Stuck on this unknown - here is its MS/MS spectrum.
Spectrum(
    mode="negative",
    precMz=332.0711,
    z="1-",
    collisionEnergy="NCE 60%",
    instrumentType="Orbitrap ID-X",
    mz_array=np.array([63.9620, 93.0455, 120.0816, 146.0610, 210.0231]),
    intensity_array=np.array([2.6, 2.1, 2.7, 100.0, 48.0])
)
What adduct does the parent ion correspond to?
[M-H]-
What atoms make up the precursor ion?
C15H14N3O4S-
Calculated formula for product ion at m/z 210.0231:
C9H8NO3S-
Identify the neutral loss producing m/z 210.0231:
C6H6N2O
What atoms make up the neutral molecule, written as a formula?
C15H15N3O4S
Q: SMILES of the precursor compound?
COc1ccc(NS(=O)(=O)c2ccc3c(c2)CC(=O)N3C)cn1
Name:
N-(6-methoxypyridin-3-yl)-1-methyl-2-oxo-2,3-dihydro-1H-indole-5-sulfonamide
